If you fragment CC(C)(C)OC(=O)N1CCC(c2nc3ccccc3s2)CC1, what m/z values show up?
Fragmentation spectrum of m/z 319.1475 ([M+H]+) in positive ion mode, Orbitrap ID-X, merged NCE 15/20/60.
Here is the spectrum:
strong (>30%): 202.0685 245.0744 263.0849
medium (5-30%): 94.0650 95.0728 187.0451 219.0952
weak (<5%): 174.0372
